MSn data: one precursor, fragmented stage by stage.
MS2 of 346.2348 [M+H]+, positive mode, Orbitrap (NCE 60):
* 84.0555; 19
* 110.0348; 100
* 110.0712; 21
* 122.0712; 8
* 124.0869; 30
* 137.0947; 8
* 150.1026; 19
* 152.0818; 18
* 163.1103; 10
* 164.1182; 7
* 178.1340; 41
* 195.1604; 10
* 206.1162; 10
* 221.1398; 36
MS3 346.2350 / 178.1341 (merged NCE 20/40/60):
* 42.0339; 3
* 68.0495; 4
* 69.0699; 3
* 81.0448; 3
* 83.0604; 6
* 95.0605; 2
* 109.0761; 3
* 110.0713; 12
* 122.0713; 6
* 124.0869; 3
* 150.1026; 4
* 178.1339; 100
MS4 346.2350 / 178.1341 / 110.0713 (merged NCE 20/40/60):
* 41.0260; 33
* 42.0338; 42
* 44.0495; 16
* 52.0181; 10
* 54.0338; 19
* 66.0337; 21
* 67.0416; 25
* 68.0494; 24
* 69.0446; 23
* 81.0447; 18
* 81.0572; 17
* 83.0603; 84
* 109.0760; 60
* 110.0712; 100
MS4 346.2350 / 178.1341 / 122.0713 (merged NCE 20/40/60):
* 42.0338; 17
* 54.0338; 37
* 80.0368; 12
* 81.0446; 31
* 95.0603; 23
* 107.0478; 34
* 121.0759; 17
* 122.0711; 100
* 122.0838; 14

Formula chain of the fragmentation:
C17H28N7O+, minus C7H12N4O gives C10H16N3+, minus C5H8 gives C5H8N3+
C17H28N7O+, minus C7H12N4O gives C10H16N3+, minus C4H8 gives C6H8N3+
1. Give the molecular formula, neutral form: C17H27N7O
2. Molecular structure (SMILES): CCCn1nccc1NC(=O)NC1CCCN(c2cc(C)nn2C)C1
